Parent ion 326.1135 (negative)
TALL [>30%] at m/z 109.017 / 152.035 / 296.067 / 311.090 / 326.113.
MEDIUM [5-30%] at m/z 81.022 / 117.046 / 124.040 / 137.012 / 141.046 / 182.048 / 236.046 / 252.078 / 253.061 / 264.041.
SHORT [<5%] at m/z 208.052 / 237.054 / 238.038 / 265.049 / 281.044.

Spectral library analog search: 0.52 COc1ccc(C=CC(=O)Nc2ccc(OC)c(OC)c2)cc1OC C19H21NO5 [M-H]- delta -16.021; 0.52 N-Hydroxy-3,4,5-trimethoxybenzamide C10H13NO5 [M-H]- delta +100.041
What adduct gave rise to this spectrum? [M-H]-
Chemical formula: C17H17N3O4
Identify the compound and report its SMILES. COc1cc(NC(=O)c2n[nH]c3ccccc23)cc(OC)c1OC
MS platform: Orbitrap ID-X, MSn scans merged into one pseudo-MS2
Collision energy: NCE 20/30/40/45/60 merged
